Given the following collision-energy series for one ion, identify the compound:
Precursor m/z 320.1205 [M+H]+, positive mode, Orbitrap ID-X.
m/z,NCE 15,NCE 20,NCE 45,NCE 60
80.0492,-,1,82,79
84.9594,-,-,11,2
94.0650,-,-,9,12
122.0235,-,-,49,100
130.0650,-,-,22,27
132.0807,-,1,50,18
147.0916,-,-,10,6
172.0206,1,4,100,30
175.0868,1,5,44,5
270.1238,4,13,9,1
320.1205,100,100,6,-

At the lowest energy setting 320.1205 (C16H16F2N3O2+) is the base peak; at the highest, 122.0235 (C6H4NO2+) is.
FRAGMENTS: 270.1238 C15H16N3O2+; 175.0868 C10H11N2O+; 172.0206 C7H4F2NO2+; 147.0916 C9H11N2+; 132.0807 C9H10N+; 130.0650 C9H8N+; 122.0235 C6H4NO2+; 94.0650 C6H8N+
FORMULA: C16H15F2N3O2
SMILES: O=C(c1ccc(OC(F)F)nc1)N1CCCC1c1ccncc1
